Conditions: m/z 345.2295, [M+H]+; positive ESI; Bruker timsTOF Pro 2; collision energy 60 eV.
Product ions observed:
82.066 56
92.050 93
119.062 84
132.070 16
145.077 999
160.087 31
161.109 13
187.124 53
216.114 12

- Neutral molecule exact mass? 344.2212
- Which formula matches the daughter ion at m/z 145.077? C9H9N2+
- Precursor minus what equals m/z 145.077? C10H20N2O2
- Which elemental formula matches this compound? C19H28N4O2
- Assigned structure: CON1CCC(C(=O)NC(C)c2nc3ccccc3n2C(C)C)CC1
- State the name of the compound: 1-methoxy-N-{1-[1-(propan-2-yl)-1H-1,3-benzodiazol-2-yl]ethyl}piperidine-4-carboxamide
